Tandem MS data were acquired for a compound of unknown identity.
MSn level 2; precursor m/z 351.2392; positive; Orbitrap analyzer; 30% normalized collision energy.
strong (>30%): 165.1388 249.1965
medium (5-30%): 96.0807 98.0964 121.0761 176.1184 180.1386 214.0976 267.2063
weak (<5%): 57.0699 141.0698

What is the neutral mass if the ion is [M+H]+? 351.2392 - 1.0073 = 350.2319 Da.
There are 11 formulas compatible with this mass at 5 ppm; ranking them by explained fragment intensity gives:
C18H30N4O3 +0.4 ppm, 97%
C12H31N8O2P +3.3 ppm, 83%
C11H27FN10O2 +4.8 ppm, 83%
C18H30N4O3 (+0.4 ppm, RDBE 6) gives the best fit to the product ions.
Which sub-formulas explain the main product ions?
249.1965 C15H25N2O+, loss of C3H6N2O2
176.1184 C10H14N3+, loss of C8H17NO3
165.1388 C10H17N2+, loss of C8H14N2O3
121.0761 C7H9N2+, loss of C11H22N2O3
98.0964 C6H12N+, loss of C12H19N3O3
All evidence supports C18H30N4O3 with the connectivity Cc1noc(C2CC(O)CN2CC2CCN(C(=O)CC(C)C)CC2)n1.
